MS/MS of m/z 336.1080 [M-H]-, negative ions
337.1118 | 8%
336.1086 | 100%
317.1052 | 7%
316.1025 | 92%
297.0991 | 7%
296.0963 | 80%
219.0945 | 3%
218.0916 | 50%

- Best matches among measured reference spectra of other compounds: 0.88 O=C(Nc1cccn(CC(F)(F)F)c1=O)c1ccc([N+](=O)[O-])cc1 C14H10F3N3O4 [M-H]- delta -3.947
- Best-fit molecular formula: C15H14F3N5O
- Give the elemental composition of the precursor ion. C15H13F3N5O-
- Structure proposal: N#Cc1cc(C(=O)N2CCCC(c3ncc(C(F)(F)F)[nH]3)C2)c[nH]1
- Structure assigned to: 4-{3-[5-(trifluoromethyl)-1H-imidazol-2-yl]piperidine-1-carbonyl}-1H-pyrrole-2-carbonitrile
- Which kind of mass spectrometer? Bruker timsTOF Pro 2
- Collision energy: 20 eV
- CCS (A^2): 176.8
